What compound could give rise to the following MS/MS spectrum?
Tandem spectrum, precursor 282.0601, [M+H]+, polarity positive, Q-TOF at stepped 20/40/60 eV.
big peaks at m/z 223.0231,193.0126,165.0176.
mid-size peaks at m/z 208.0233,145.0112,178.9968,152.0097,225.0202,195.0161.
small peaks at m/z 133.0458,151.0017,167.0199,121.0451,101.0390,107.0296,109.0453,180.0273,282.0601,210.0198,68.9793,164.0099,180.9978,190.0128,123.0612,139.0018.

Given [M+H]+, one obtains M = 282.0601 - 1.0073 = 281.0528 Da.
There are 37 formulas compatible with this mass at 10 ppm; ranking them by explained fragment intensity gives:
C13H12FNO3S +2.2 ppm, 97%
C7H13FN5O2PS +5.9 ppm, 97%
C7H11F4NO6 +2.0 ppm, 86%
C7H12ClN5O5 +0.5 ppm, 80%
C8H13ClFN5OS +5.3 ppm, 78%
Rather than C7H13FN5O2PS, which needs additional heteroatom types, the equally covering C13H12FNO3S is selected (+2.2 ppm, RDBE 8).
Main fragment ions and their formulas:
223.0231 C11H8FO2S+, loss of C2H5NO
208.0233 C10H7FNOS+, loss of C3H6O2 (methyl acetate or propionic acid)
193.0126 C10H6FOS+, loss of C3H7NO2
178.9968 C9H4FOS+, loss of C4H9NO2
165.0176 C9H6FS+, loss of C4H7NO3
152.0097 C8H5FS+, loss of C5H8NO3
145.0112 C9H5S+, loss of C4H8FNO3
Annotation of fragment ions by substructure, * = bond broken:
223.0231 *Cc1c(C(=O)OC)sc2cccc(F)c12
193.0126 *Cc1c(C(*)=O)sc2cccc(F)c12
178.9968 *C(=O)c1sc2cccc(F)c2c1*
165.0176 *Cc1c(*)sc2cccc(F)c12
Spectrum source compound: COC(=O)c1sc2cccc(F)c2c1CNC(C)=O, C13H12FNO3S.
